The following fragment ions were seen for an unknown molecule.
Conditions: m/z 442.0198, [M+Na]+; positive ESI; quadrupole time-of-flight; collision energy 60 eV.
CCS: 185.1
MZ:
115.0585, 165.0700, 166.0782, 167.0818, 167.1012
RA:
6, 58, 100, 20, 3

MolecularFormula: C18H18BrN3O2S
Which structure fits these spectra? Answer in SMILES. CN(C(c1ccccc1)c1ccccc1Br)S(=O)(=O)c1ccn(C)n1
